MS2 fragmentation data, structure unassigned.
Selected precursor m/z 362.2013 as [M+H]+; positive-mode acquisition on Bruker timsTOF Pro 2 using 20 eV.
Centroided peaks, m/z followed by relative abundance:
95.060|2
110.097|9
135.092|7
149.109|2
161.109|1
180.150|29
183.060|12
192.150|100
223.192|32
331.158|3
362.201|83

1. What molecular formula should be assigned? C18H27N5OS
2. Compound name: 1-methyl-1-{[(2R,3S)-1-methyl-2-(1-methyl-1H-pyrazol-4-yl)piperidin-3-yl]methyl}-3-(4-methylthiophen-3-yl)urea
3. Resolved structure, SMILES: Cc1cscc1NC(=O)N(C)CC1CCCN(C)C1c1cnn(C)c1
